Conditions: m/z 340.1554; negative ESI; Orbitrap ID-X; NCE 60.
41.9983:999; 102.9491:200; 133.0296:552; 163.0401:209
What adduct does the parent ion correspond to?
[M-H]-
Formula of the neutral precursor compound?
C20H23NO4
Label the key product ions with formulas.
163.0401 C9H7O3-, 133.0296 C8H5O2-, 41.9983 CNO-
Identify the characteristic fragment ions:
41.9983 = cyanate
Which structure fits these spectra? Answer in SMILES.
CCC(C(=O)NCCC(O)c1ccc2c(c1)OCO2)c1ccccc1
